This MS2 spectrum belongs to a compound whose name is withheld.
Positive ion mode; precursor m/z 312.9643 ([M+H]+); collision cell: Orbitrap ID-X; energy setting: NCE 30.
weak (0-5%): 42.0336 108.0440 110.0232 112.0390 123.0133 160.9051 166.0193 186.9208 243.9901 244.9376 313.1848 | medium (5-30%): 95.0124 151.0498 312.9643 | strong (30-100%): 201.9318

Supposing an [M+H]+ ion, M works out to 312.9643 - 1.0073 = 311.9570 Da.
Allowing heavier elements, C11H9BrN2O2S fits at +0.7 ppm (RDBE 8).
Assigned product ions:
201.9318 C6H5BrNS+, loss of C5H5NO2
151.0498 C7H7N2O2+, loss of C4H3BrS
110.0232 C5H4NO2+, loss of C6H6BrNS
95.0124 C5H3O2+, loss of C6H7BrN2S
42.0336 C2H4N+, loss of C9H6BrNO2S
Substructures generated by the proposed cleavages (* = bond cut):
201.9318 *N=C(C)c1ccc(Br)s1
151.0498 *C(C)=NNC(=O)c1ccco1
110.0232 *NC(=O)c1ccco1
95.0124 *C(=O)c1ccco1
Our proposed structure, CC(=NNC(=O)c1ccco1)c1ccc(Br)s1, matches the formula C11H9BrN2O2S.
